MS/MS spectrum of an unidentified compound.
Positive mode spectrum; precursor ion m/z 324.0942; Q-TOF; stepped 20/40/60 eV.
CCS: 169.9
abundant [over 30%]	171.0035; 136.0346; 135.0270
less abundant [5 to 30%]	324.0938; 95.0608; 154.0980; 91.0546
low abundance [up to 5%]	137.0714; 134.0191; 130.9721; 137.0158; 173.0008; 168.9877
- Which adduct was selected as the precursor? [M+H]+
- Neutral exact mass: 323.0859
- What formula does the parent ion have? C15H19ClN3OS+
- Main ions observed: 171.0035 C8H8ClS+, 136.0346 C8H8S+, 135.0270 C8H7S+
- Neutral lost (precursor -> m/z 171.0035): C7H11N3O
- Top-ranked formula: C15H18ClN3OS
- Does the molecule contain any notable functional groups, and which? amide; thiophene; pyrazole; aryl chloride
- Connectivity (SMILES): Cn1cc(CCC(=O)NC2CCCc3sc(Cl)cc32)cn1
